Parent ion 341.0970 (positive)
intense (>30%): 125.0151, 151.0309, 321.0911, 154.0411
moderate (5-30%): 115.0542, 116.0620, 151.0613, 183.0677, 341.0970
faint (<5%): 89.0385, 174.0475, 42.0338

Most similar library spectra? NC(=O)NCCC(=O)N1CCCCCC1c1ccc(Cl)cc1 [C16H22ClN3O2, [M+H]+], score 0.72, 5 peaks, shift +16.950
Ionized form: [M+H]+
Determine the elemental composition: C15H15ClF2N4O
Interpreted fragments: 321.0911 C15H15ClFN4O+, 151.0309 C9H8Cl+, 125.0151 C7H6Cl+
Structure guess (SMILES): Cn1ncc(NC(=O)N2CC(c3ccc(Cl)cc3)C2)c1C(F)F
MS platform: Orbitrap ID-X, MSn scans merged into one pseudo-MS2
CE: stepped or merged NCE 15/20/40/60
